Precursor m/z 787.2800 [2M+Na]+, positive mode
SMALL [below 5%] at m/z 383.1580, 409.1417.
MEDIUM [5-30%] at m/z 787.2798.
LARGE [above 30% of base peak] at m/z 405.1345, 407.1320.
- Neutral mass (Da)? 382.1448
- What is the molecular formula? C22H23ClN2O2
- MS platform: Bruker timsTOF Pro 2
- Collision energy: 20 eV
- Collision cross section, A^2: 272.5
